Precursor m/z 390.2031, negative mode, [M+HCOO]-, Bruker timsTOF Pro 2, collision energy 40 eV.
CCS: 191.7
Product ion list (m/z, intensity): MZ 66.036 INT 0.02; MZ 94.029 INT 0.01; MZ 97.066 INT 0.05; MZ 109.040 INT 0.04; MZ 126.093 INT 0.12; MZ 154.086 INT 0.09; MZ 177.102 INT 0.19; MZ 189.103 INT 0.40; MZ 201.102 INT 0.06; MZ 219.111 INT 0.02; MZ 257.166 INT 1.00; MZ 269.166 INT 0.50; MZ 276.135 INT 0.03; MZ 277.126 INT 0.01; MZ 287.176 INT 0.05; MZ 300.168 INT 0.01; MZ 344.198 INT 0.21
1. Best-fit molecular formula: C19H27N3O3
2. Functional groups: amide, pyrrolidine
3. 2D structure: CNC(=O)C12CCOCC1CN(C(=O)c1cccn1C1CCCC1)C2
